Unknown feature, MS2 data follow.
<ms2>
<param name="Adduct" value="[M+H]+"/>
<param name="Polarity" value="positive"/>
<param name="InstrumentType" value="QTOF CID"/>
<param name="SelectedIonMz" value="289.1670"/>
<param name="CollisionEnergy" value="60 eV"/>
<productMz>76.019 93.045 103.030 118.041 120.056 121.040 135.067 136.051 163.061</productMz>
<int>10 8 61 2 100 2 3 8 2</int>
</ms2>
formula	C15H20N4O2
smiles	CC(C)CNc1ccc(-c2noc(C3CCCO3)n2)cn1
name	N-(2-methylpropyl)-5-{5-[(2S)-oxolan-2-yl]-1,2,4-oxadiazol-3-yl}pyridin-2-amine
